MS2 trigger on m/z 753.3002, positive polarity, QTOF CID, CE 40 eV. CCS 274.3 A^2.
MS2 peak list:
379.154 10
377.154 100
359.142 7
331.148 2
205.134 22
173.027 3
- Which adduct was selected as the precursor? [2M+H]+
- Neutral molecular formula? C19H24N2O4S
- Annotated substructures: carboxylic acid; amide; thioether; benzene ring
- 2D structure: O=C(CC1(C(=O)O)CCSC1)Nc1ccc(C(=O)NC2CCCC2)cc1
